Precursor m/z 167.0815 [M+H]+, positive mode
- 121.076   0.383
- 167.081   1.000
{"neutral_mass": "166.0742", "formula": "C8H10N2O2", "precursor_ion": "C8H11N2O2+", "rdbe": "5", "smiles": "O=C(O)C1CCc2cn[nH]c2C1", "instrument": "Orbitrap ID-X", "collision_energy": "NCE 15"}
